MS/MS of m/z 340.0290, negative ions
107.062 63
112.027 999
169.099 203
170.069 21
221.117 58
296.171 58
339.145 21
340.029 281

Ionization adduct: [M-H]-. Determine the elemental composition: C13H16BrN3O3. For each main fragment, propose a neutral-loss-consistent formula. 221.117 C11H15N3O2-. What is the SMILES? n1c(-c2ccc(Br)o2)noc1C(C)NC(=O)C(C)(C)C. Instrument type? Bruker timsTOF Pro 2. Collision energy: 20 eV. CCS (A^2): 178.3.
